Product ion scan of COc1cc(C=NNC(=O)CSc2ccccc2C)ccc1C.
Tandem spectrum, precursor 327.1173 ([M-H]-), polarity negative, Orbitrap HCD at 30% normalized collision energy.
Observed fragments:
peak 123.027 I=100
peak 163.021 I=8
peak 163.087 I=13
peak 180.048 I=13
peak 253.134 I=7
